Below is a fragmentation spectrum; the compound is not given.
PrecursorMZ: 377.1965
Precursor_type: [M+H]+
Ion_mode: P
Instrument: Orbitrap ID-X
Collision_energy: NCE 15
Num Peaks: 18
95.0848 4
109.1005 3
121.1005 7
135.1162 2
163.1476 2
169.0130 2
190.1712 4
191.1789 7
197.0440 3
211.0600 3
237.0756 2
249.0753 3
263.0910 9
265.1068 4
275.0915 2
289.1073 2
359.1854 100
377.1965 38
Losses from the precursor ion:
H2O (water) to 359.1854
Suggest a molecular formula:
C21H28O6
In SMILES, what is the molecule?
CC12CCC3C(C)(C)C(O)CCC3(C)C1Cc1c(oc(C(=O)O)cc1=O)O2
